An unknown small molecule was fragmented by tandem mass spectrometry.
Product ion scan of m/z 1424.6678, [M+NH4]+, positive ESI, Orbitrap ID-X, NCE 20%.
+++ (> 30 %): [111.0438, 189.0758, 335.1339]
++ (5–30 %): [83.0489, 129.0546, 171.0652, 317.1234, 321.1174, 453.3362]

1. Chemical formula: C66H102O32
2. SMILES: CC(=O)OC1C(C)OC(OC(=O)C23CCC(C)(C)CC2C2=CCC4C5(C)CCC(OC6OC(C(=O)O)C(O)C(O)C6OC6OC(CO)C(O)C(O)C6O)C(C)(C=O)C5CCC4(C)C2(C)CC3)C(OC2OC(C)C(OC3OCC(O)C(O)C3O)C(O)C2O)C1OC1OC(CO)C(O)C1O
3. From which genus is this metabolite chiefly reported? Gypsophila
